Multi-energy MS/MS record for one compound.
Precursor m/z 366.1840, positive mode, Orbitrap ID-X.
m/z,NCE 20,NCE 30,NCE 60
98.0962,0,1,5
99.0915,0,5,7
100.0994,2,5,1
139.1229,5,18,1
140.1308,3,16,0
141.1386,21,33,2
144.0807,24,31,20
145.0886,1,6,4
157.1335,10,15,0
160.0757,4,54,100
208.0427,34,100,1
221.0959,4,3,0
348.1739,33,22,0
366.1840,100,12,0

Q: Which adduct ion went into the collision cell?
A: [M+H]+
Q: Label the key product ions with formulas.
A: 348.1739 C18H26N3O2S+, 208.0427 C10H10NO2S+, 157.1335 C8H17N2O+, 144.0807 C10H10N+, 141.1386 C8H17N2+, 140.1308 C8H16N2+, 139.1229 C8H15N2+
Q: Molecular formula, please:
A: C18H27N3O3S
Q: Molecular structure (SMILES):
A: Cc1c(S(=O)(=O)N2CCN(CC(C)(C)O)CC2)c2ccccc2n1C
